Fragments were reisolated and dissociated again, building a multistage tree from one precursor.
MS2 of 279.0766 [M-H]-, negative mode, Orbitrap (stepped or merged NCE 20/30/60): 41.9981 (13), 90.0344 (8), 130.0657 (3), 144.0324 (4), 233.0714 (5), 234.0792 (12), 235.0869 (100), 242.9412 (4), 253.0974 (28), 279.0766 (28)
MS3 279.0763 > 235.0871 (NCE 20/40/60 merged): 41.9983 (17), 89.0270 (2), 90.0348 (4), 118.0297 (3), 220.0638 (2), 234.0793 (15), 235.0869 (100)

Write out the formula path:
C16H11N2O3- -(CO2)-> C15H11N2O-
{"formula": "C16H12N2O3", "smiles": "c1(-c2ccc(C)cc2)noc(-c2ccc(C(=O)O)cc2)n1"}
